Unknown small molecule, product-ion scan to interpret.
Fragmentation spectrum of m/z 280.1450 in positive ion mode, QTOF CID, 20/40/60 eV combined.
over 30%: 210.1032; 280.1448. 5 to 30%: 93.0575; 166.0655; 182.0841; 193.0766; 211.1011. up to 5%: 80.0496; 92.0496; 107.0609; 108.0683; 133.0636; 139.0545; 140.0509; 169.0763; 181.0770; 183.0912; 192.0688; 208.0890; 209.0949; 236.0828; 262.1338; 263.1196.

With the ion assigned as [M+H]+, the free molecule has mass 280.1450 - 1.0073 = 279.1377.
My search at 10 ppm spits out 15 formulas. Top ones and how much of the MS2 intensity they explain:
C17H17N3O +2.0 ppm, 100%
C7H15F2N9O +3.4 ppm, 94%
C15H22NO2P -3.9 ppm, 63%
C9H21N5O3S +4.3 ppm, 87%
C10H14FN9 +7.5 ppm, 90%
Top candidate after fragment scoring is C17H17N3O at +2.0 ppm with RDBE 11.
Major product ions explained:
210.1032 C13H12N3+, loss of C4H6O
193.0766 C13H9N2+, loss of C4H9NO
192.0688 C13H8N2+, loss of C4H10NO
93.0575 C6H7N+, loss of C11H11N2O
92.0496 C6H6N+, loss of C11H12N2O
Explained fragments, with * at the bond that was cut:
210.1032 *Nc1ccc(-n2ncc3ccccc32)cc1
193.0766 *c1ccc(-n2ncc3ccccc32)cc1
192.0688 *c1ccc(-n2ncc3ccccc32)cc1
93.0575 *Nc1ccc(*)cc1
What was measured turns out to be CCCC(=O)Nc1ccc(-n2ncc3ccccc32)cc1, i.e. C17H17N3O.
